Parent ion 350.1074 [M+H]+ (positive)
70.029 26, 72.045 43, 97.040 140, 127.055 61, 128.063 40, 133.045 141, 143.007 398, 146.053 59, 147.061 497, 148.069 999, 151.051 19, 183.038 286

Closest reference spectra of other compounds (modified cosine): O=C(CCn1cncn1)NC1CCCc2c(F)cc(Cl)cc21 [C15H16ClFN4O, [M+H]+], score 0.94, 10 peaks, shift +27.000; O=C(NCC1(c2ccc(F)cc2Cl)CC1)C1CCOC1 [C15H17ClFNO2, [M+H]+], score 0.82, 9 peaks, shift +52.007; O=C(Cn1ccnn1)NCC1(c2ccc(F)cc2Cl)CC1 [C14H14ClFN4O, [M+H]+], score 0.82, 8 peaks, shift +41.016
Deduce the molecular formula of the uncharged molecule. C17H17ClFN3O2
Formula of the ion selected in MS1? C17H18ClFN3O2+
Predicted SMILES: O=C(CCn1cnccc1=O)NC1CCCc2c(F)cc(Cl)cc21
Which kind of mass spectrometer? Bruker timsTOF Pro 2
CE: 60 eV
Collision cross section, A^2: 173.4
